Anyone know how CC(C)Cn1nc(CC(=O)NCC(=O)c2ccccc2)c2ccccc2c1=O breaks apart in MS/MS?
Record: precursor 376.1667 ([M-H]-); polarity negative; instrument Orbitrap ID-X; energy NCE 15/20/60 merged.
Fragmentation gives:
215.1173 (rel. int. 100)
160.0391 (rel. int. 61)
102.0340 (rel. int. 28)
376.1643 (rel. int. 14)
158.0472 (rel. int. 12)
241.0965 (rel. int. 6)
159.0550 (rel. int. 5)
184.0263 (rel. int. 4)
172.0629 (rel. int. 3)
